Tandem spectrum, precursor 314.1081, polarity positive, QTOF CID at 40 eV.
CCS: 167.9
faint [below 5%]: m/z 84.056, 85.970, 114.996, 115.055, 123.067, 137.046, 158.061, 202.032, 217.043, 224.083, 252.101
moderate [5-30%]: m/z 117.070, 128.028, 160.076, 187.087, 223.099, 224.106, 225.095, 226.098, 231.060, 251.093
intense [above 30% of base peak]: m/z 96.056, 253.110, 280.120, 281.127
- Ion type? [M+H]+
- Formula: C15H15N5OS
- What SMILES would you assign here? Cc1c(-c2ccccc2)[nH]c(SCc2ncnn2C)nc1=O
